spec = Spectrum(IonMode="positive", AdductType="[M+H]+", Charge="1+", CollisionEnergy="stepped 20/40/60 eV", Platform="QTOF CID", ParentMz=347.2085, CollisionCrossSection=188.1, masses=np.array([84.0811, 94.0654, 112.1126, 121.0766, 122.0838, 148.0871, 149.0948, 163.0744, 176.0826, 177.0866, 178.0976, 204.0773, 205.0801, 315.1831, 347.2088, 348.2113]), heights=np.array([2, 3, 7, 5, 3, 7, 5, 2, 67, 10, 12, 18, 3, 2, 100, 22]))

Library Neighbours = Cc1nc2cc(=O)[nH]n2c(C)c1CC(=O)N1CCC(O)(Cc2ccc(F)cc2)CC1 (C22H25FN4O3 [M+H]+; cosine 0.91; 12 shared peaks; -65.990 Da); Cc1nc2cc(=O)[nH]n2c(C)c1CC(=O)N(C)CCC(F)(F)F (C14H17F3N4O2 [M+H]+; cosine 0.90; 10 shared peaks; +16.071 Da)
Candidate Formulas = C18H26N4O3 (+2.1 ppm), C12H28F2N4O5 (-4.5 ppm), C17H30O7 (+6.0 ppm), C11H23FN10O2 (+6.6 ppm); 28 CHNOPSFCl formulas within 10 ppm
Formula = C18H26N4O3
Smiles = COC1CCN(C(=O)Cc2c(C)nc3cc(=O)[nH]n3c2C)CC1(C)C
Name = 6-[2-(4-methoxy-3,3-dimethylpiperidin-1-yl)-2-oxoethyl]-5,7-dimethyl-1H,2H-pyrazolo[1,5-a]pyrimidin-2-one
